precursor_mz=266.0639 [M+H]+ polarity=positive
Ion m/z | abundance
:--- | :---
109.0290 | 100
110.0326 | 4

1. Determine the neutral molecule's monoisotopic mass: 265.0562
2. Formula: C10H10F3NO4
3. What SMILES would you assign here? Cc1ccc(C(=O)NC(CC(=O)O)C(F)(F)F)o1
4. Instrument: Bruker timsTOF Pro 2
5. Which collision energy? 40 eV
6. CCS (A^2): 148.3
